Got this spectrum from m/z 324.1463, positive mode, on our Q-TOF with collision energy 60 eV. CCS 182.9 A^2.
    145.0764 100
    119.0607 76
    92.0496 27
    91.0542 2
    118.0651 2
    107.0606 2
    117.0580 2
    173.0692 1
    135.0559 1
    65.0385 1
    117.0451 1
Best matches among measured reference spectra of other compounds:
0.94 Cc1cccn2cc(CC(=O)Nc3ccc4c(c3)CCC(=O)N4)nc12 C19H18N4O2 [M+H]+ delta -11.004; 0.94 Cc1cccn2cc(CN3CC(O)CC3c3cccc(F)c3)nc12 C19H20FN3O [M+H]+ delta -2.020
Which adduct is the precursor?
[M+H]+
Write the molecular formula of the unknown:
C17H17N5O2
Determine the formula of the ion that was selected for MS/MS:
C17H18N5O2+
Key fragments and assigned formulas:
145.0764 C9H9N2+, 119.0607 C7H7N2+, 92.0496 C6H6N+
Structural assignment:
Cc1cccn2cc(CC(=O)Nc3ccc(NC(N)=O)cc3)nc12
Assigned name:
N-[4-(carbamoylamino)phenyl]-2-{8-methylimidazo[1,2-a]pyridin-2-yl}acetamide
